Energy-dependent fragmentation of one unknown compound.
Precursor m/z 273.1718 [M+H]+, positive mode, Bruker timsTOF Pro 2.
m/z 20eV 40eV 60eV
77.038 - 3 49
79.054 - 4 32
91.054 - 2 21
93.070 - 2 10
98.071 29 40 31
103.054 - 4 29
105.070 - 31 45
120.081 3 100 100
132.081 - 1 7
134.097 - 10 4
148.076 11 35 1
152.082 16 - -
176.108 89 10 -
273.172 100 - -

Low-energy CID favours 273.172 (C15H21N4O+), whereas high-energy CID favours 120.081 (C8H10N+).
Q: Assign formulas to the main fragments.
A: 176.108 C11H14NO+, 152.082 C7H10N3O+, 148.076 C9H10NO+, 120.081 C8H10N+, 105.070 C8H9+, 103.054 C8H7+, 98.071 C4H8N3+, 93.070 C7H9+
Q: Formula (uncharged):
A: C15H20N4O
Q: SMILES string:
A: Cc1ccc(NC(=O)CCn2nc(C)nc2C)c(C)c1
